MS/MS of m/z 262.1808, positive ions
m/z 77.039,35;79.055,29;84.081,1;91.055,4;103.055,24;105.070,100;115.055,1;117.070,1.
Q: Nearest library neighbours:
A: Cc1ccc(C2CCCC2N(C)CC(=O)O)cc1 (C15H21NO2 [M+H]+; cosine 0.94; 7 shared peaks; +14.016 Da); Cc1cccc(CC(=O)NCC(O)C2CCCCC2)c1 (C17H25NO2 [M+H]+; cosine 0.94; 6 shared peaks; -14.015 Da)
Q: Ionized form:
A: [M+H]+
Q: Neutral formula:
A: C16H23NO2
Q: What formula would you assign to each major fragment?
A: 105.070 C8H9+; 103.055 C8H7+; 91.055 C7H7+; 79.055 C6H7+; 77.039 C6H5+
Q: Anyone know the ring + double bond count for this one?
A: 6
Q: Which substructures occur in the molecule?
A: carboxylic acid; tertiary amine; benzene ring; piperidine
Q: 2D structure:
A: Cc1ccc(C(C)CN2CCCC(C(=O)O)C2)cc1
Q: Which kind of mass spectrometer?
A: Bruker timsTOF Pro 2
Q: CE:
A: 60 eV
Q: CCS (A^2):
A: 161.4
